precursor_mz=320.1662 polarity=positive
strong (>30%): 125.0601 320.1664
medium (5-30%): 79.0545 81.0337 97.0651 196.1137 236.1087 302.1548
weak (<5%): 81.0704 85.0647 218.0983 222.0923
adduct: [M+H]+
formula: C18H22FNO3
fragments: 302.1548 C18H21FNO2+, 236.1087 C13H15FNO2+, 218.0983 C13H13FNO+, 196.1137 C11H15FNO+, 125.0601 C7H9O2+, 97.0651 C6H9O+, 81.0337 C5H5O+, 79.0545 C6H7+
smiles: O=C(C1CC2CCC1O2)N(c1cccc(F)c1)C1CCOCC1
instrument: Bruker timsTOF Pro 2
collision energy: 20 eV
ccs: 173.2
